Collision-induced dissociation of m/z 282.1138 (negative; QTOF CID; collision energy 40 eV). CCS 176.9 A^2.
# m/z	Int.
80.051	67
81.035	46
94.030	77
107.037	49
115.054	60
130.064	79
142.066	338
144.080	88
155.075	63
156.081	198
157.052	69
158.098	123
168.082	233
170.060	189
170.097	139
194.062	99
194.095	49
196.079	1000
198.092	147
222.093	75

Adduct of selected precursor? [M-H]-
What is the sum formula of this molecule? C17H17NO3
Structure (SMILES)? O=C(O)c1coc(CN2CC3CC2(c2ccccc2)C3)c1
Which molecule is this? 5-({1-phenyl-2-azabicyclo[2.1.1]hexan-2-yl}methyl)furan-3-carboxylic acid
